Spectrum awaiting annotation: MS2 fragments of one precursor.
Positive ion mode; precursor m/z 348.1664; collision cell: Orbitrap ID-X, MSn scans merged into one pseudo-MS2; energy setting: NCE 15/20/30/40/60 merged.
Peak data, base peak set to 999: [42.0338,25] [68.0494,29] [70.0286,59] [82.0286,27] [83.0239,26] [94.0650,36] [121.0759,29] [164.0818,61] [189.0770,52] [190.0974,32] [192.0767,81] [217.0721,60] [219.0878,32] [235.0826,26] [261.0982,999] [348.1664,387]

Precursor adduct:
[M+H]+
Precursor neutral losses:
C4H9NO (morpholine) to 261.0982
MolecularFormula:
C16H21N5O4
SMILES:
c1(=O)c2c(nc3oc(C)c(C)n32)n(C)c(=O)n1CCN1CCOCC1
